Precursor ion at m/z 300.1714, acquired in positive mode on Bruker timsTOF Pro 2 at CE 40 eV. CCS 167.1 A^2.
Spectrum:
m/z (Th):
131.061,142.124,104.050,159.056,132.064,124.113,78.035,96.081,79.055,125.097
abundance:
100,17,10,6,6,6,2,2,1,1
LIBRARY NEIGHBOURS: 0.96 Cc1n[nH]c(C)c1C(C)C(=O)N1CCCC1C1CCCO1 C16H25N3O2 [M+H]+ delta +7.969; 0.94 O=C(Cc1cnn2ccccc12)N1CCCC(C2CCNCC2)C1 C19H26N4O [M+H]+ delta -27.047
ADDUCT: [M+H]+
NEUTRAL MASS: 299.1634
FORMULA: C17H21N3O2
PRECURSOR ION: C17H22N3O2+
SMILES: O=C(Cc1cnn2ccccc12)N1CCCC1C1CCCO1
